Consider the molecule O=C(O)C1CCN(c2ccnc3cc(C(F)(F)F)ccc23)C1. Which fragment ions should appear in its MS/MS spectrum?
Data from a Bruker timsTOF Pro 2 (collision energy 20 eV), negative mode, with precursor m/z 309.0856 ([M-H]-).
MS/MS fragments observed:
S 30-100% | 265.0967 [C14H12F3N2-]
M 5-30% | 309.0863 [C15H12F3N2O2-]	224.0570 [C11H7F3N2-]
W 0-5% | 211.0495 [C10H6F3N2-]
